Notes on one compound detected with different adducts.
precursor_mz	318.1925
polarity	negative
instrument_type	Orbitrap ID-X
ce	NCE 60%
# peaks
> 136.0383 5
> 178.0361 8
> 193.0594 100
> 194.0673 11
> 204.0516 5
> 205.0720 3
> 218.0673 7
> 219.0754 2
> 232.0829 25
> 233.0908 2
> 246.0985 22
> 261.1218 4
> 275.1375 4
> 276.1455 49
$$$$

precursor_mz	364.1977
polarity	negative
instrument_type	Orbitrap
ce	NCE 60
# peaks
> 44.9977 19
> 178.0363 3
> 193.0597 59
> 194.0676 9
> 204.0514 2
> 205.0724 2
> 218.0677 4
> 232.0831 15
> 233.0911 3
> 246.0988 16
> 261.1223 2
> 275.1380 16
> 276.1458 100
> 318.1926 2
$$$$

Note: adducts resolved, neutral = 319.1998 from 318.1925 as [M-H]-, 319.1995 from 364.1977 as [M+HCOO]-.
Composition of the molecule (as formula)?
C16H25N5O2
Peak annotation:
from the [M+HCOO]- precursor, 276.1458 C13H18N5O2-; 246.0988 C11H12N5O2-; 232.0831 C10H10N5O2-; 194.0676 C7H8N5O2-; 193.0597 C7H7N5O2-
Suggested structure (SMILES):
C1CCC(Nc2nc3c(c(=O)n(C)c(=O)n3C)n2C(C)C)CC1
